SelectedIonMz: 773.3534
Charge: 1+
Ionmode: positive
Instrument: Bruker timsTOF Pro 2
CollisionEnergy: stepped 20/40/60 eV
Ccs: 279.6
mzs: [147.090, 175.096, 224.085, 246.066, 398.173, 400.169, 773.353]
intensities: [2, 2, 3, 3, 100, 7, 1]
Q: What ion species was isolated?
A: [2M+Na]+
Q: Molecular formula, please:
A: C19H26ClN5O
Q: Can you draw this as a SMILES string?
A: CC(c1nnnn1C1CCCCC1)N1CCOC(c2ccccc2Cl)C1
